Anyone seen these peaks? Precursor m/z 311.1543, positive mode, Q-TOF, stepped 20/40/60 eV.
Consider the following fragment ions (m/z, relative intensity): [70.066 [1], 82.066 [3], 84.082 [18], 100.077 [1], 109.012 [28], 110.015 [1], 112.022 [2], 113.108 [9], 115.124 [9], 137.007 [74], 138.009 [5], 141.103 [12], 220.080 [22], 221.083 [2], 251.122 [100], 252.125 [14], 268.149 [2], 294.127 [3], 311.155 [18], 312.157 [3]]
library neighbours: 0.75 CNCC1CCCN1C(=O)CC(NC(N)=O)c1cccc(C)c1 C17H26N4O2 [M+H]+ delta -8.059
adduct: [M+H]+
formula: C14H22N4O2S
diagnostic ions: 84.082 = tetrahydropyridinium (piperidine type)
smiles: CNC1CCCN(C(=O)CC(NC(N)=O)c2cccs2)C1
name: {3-[3-(methylamino)piperidin-1-yl]-3-oxo-1-(thiophen-2-yl)propyl}urea
